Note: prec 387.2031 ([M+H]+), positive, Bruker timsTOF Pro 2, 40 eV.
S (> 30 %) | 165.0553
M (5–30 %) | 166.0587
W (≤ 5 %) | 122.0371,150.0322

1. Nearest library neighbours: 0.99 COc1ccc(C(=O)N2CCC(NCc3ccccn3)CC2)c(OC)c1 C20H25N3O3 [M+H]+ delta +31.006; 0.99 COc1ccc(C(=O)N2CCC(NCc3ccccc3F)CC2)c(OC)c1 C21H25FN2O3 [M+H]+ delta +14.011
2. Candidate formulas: C20H26N4O4 (+1.1 ppm), C15H26F4N4O3 (+4.5 ppm), C12H31ClN8O2S (-5.4 ppm), C25H26N2O2 (-9.3 ppm); 76 CHNOPSFCl formulas within 10 ppm
3. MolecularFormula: C20H26N4O4
4. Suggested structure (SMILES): n1c(C)cc(CNC(=O)C2CCCN2C(=O)c2ccc(OC)cc2OC)n1C
5. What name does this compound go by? 1-(2,4-dimethoxybenzoyl)-N-[(1,3-dimethyl-1H-pyrazol-5-yl)methyl]pyrrolidine-2-carboxamide
